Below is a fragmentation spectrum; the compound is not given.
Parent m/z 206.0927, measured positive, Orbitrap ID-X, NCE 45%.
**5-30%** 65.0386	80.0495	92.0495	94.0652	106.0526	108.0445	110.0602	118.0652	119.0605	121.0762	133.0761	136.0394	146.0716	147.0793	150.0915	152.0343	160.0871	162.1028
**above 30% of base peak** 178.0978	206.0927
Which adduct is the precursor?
[M+H]+
Exercise: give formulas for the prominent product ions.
178.0978 C9H12N3O+, 162.1028 C9H12N3+, 160.0871 C9H10N3+, 147.0793 C8H9N3+, 146.0716 C8H8N3+
Suggest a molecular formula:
C10H11N3O2
Sum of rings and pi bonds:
7
Structural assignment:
c12nc(C)cc(C(=O)O)c1c(C)nn2C
